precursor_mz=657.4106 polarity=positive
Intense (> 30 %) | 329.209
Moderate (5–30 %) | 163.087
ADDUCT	[2M+H]+
NEUTRAL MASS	328.2012
FORMULA	C17H24N6O
FRAGMENTS	329.209 C17H25N6O+; 163.087 C9H11N2O+
SMILES	C(=O)(NCc1nnc2n1CCCCC2)c1cn(C)nc1C1CCC1
INSTRUMENT	Bruker timsTOF Pro 2
COLLISION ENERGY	40 eV
CCS	253.2
